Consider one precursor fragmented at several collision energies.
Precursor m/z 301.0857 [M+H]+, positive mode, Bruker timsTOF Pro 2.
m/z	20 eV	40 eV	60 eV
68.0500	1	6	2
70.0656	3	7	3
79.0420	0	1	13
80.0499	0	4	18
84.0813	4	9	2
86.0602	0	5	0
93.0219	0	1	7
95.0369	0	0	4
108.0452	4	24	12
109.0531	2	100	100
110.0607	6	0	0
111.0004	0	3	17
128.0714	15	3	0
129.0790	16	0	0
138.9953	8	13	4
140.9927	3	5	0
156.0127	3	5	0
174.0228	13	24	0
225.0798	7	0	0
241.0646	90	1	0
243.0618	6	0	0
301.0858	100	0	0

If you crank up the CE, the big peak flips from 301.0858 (C12H17N2O5S+) to 109.0531 (C6H7NO+).
1. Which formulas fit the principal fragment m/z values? 241.0646 C10H13N2O3S+; 174.0228 C6H8NO3S+; 138.9953 C5H3N2OS+; 129.0790 C6H11NO2+; 128.0714 C6H10NO2+; 109.0531 C6H7NO+; 108.0452 C6H6NO+; 80.0499 C5H6N+
2. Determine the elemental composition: C12H16N2O5S
3. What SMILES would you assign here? COc1cncc(S(=O)(=O)N(CCC(=O)O)C2CC2)c1
